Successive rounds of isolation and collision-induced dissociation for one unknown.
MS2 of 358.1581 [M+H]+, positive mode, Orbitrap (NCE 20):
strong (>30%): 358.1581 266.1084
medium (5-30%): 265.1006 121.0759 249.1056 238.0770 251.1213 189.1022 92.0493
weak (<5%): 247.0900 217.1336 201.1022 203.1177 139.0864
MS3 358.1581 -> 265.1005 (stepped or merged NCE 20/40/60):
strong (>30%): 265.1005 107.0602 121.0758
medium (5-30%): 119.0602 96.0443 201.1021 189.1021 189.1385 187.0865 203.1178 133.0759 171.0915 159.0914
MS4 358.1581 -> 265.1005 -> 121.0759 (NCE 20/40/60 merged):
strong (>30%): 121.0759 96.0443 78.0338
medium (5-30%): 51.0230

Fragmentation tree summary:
C19H24N3O2S+ -(C6H7N)-> C13H17N2O2S+ -(C6H8O2S)-> C7H9N2+
Formula	C19H23N3O2S
Smiles	O=S1(=Nc2ccccc2)CCC2(CC1)CN(c1ccccn1)CCO2
